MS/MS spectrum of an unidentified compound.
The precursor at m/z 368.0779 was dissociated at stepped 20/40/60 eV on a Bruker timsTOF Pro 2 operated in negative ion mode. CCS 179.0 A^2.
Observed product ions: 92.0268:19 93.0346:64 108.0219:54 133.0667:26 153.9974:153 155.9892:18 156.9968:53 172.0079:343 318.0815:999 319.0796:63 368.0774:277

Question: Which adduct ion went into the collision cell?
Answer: [M-H]-
Question: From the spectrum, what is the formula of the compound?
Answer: C17H17F2NO4S
Question: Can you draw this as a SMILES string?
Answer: O=S(=O)(NCC1CCOc2ccccc21)c1ccccc1OC(F)F
